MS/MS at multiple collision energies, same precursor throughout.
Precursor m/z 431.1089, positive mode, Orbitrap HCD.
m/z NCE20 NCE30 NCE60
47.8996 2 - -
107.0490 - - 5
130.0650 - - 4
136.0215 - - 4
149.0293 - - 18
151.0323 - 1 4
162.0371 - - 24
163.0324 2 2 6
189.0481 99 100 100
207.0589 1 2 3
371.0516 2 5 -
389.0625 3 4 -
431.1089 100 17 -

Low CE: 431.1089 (C21H23N2O4S2+) most intense. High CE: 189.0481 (C10H9N2S+) most intense.
1. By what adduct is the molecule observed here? [M+H]+
2. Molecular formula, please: C21H22N2O4S2
3. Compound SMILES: CC(C)S(=O)(=O)c1ccc(CC(=O)OC2CN(c3nc4ccccc4s3)C2)cc1
